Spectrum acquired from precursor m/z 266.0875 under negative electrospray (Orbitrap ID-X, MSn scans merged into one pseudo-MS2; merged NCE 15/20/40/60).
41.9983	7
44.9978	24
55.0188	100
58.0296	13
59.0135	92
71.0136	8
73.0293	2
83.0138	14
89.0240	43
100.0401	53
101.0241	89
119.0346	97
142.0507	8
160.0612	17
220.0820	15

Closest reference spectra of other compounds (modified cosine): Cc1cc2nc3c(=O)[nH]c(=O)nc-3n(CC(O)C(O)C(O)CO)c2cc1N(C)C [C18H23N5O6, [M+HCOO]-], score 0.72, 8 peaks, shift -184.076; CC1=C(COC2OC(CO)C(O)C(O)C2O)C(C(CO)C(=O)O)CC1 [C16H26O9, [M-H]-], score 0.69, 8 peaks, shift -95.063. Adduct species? [M+HCOO]-. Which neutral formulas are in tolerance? C7H10F3N5 (+2.1 ppm), C8H15NO6 (-2.9 ppm), C9H16FNO2S (+3.3 ppm). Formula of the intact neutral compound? C8H15NO6. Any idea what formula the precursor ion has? C9H16NO8-. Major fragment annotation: 119.0346 C4H7O4-, 59.0135 C2H3O2-, 55.0188 C3H3O-. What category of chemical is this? Carbohydrates and carbohydrate conjugates. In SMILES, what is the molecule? C1(CO)OC(O)C(NC(C)=O)C(O)C1O. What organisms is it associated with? Homo sapiens, Escherichia coli, Caenorhabditis elegans.
